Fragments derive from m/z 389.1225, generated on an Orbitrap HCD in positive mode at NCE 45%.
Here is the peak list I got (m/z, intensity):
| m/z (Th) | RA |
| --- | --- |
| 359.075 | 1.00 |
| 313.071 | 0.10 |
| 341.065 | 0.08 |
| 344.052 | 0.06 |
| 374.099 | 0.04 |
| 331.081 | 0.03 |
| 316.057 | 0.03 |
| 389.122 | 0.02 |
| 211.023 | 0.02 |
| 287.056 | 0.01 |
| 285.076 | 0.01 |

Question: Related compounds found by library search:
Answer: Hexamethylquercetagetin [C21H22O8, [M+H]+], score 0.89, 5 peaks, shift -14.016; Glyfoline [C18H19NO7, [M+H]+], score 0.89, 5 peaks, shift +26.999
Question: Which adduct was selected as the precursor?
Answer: [M+H]+
Question: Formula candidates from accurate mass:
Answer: C20H20O8 (-1.5 ppm), C16H31Cl2O2PS (-1.9 ppm), C14H29O6PS2 (+2.3 ppm), C13H20N6O6S (-3.3 ppm); 82 CHNOPSFCl formulas within 5 ppm
Question: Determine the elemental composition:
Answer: C20H20O8
Question: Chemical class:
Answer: Phenylpropanoids and polyketides > Flavonoids
Question: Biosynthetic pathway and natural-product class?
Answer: Shikimates and Phenylpropanoids > Flavonoids
Question: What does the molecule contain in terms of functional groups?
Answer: phenol; methoxy; benzene ring
Question: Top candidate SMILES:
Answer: COc1ccc(-c2cc(=O)c3c(OC)c(OC)c(OC)c(OC)c3o2)cc1O
Question: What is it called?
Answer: 3'-Demethylnobiletin
Question: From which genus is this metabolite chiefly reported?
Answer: Citrus
